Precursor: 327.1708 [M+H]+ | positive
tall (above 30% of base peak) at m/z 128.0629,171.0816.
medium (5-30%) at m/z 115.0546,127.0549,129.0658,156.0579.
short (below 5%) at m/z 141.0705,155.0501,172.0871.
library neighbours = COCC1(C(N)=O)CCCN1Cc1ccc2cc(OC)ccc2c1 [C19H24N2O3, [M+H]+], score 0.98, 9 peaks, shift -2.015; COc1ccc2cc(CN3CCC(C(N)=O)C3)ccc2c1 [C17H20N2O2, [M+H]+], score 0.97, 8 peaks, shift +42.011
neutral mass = 326.1630
candidate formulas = C19H22N2O3 (+1.5 ppm), C11H26N4O5S (+3.5 ppm), C12H19FN8O2 (+6.2 ppm), C14H28FO5P (-7.1 ppm), C14H28F2N2S2 (-8.2 ppm); 39 CHNOPSFCl formulas within 10 ppm
formula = C19H22N2O3
precursor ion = C19H23N2O3+
groups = amide; lactam; methoxy; benzene ring
smiles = COc1cc(CNC(=O)C2CC(C)CC(=O)N2)cc2ccccc12
instrument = Bruker timsTOF Pro 2
collision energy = 60 eV
ccs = 188.1
